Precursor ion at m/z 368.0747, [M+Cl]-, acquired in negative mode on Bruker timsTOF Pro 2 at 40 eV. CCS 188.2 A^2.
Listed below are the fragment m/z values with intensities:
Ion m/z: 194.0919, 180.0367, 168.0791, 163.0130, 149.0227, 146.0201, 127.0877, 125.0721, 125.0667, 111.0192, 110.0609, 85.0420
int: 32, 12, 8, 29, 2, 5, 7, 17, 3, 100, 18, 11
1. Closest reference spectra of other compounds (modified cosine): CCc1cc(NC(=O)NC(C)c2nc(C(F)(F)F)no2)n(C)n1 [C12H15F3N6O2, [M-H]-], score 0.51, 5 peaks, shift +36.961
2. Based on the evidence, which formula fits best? C12H14F3N5O3
3. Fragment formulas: 125.0721 C6H9N2O-; 111.0192 C4H3N2O2-; 110.0609 C6H8NO-
4. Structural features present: urea; trifluoromethyl
5. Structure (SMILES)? CC(C)c1cc(NC(=O)NC(C)c2nc(C(F)(F)F)no2)no1
6. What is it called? 3-[5-(propan-2-yl)-1,2-oxazol-3-yl]-1-{1-[3-(trifluoromethyl)-1,2,4-oxadiazol-5-yl]ethyl}urea
